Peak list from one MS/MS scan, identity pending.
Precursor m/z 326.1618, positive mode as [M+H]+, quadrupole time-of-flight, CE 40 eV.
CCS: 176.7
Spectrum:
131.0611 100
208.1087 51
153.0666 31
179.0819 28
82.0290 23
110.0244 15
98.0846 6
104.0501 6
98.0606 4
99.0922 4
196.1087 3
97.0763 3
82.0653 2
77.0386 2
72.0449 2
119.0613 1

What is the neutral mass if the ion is [M+H]+? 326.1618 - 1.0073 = 325.1545 Da.
Formula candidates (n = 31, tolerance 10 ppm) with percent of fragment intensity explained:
C14H20FN5O3 -1.5 ppm, 100%
C17H19N5O2 +2.0 ppm, 100%
C12H20ClN9 +4.6 ppm, 100%
Both C17H19N5O2 and C12H20ClN9 account for the product ions equally. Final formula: C17H19N5O2 (+2.0 ppm, RDBE 11).
So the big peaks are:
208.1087 C10H14N3O2+, loss of C7H6N2
179.0819 C9H11N2O2+, loss of C8H9N3
153.0666 C7H9N2O2+, loss of C10H11N3
131.0611 C8H7N2+, loss of C9H13N3O2
110.0244 C5H4NO2+, loss of C12H16N4
99.0922 C5H11N2+, loss of C12H9N3O2
98.0846 C5H10N2+, loss of C12H10N3O2
98.0606 C5H8NO+, loss of C12H12N4O
82.0290 C4H4NO+, loss of C13H16N4O
Confirmed: Cc1cc(C(=O)N2CCN(Cc3nc4ccccc4[nH]3)CC2)on1 (C17H19N5O2).
